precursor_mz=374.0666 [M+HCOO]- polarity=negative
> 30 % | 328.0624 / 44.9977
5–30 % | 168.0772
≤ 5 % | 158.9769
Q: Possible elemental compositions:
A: C8H17ClF4N3O2P (+0.3 ppm), C14H17Cl2N3O2 (-4.2 ppm), C13H16FN3O2S2 (+4.9 ppm); 43 CHNOPSFCl formulas within 5 ppm
Q: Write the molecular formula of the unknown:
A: C14H17Cl2N3O2
Q: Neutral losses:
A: CH2O2 (formic acid from the adduct) to 328.0624
Q: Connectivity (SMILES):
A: CC(Cc1ccc(Cl)cc1Cl)NC(=O)N1CCNC(=O)C1
Q: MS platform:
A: Orbitrap ID-X
Q: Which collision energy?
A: NCE 15%
